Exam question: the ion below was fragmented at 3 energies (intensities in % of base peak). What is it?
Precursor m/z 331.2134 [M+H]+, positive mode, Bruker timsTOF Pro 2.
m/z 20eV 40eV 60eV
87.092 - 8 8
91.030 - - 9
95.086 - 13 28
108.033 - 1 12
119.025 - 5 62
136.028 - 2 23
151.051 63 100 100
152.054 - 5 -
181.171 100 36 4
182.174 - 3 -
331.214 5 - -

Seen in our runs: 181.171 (C11H21N2+) tops the low-energy scan, 151.051 (C7H7N2O2+) tops the high-energy scan.
1. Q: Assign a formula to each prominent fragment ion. 181.171 C11H21N2+; 151.051 C7H7N2O2+; 136.028 C6H4N2O2+; 119.025 C6H3N2O+; 108.033 C5H4N2O+; 95.086 C7H11+
2. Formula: C18H26N4O2
3. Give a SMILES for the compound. COc1cc(NC(=O)N2CCN(C3CC4CCC3C4)CC2)ccn1
